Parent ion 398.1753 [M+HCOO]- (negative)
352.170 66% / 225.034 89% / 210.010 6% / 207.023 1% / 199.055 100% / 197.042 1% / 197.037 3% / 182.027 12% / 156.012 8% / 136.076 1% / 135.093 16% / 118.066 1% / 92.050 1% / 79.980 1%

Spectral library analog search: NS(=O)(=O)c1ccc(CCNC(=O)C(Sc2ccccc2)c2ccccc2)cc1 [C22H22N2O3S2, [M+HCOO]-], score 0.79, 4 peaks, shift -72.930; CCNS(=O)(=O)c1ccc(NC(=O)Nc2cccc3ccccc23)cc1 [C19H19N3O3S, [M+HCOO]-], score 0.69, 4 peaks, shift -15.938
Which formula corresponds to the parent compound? C17H27N3O3S
Compute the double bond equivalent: 6
Identify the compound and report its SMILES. CC(NC(=O)NC1CCCCCCC1)c1cccc(S(N)(=O)=O)c1
Which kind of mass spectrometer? Bruker timsTOF Pro 2
Which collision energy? 40 eV
CCS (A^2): 196.4
